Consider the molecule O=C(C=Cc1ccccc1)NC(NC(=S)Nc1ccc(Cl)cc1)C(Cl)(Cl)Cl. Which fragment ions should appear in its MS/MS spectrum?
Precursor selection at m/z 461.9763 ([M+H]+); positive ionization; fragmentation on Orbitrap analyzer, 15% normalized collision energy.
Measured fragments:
strong (>30%): 131.0490
medium (5-30%): 148.0756 187.0091 317.0509
weak (<5%): 275.9745
